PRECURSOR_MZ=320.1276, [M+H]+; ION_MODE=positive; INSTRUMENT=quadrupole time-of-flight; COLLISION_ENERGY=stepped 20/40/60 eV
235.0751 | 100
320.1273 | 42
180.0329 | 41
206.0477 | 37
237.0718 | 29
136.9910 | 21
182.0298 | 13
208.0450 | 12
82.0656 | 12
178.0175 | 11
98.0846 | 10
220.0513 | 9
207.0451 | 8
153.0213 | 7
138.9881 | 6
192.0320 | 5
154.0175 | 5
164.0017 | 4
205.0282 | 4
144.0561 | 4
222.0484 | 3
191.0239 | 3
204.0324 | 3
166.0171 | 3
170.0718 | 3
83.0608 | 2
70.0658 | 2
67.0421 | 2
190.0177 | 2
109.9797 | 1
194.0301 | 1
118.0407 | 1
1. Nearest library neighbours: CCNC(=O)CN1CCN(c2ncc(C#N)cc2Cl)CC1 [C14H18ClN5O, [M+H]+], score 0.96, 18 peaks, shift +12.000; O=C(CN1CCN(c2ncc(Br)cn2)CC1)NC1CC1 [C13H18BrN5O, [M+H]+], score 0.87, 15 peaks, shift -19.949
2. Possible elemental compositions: C15H18ClN5O (+1.1 ppm), C13H22FN3OS2 (+4.7 ppm), C8H20F2N5O4P (-5.6 ppm), C11H24F2NO3PS (+6.5 ppm); 51 CHNOPSFCl formulas within 10 ppm
3. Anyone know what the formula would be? C15H18ClN5O
4. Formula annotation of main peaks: 235.0751 C11H12ClN4+, 206.0477 C10H9ClN3+, 180.0329 C8H7ClN3+
5. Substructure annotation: amide, tertiary amine, nitrile, pyridine, piperazine, aryl chloride
6. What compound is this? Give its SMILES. C=CCNC(=O)CN1CCN(c2ncc(C#N)cc2Cl)CC1
7. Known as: 2-[4-(3-chloro-5-cyanopyridin-2-yl)piperazin-1-yl]-N-(prop-2-en-1-yl)acetamide
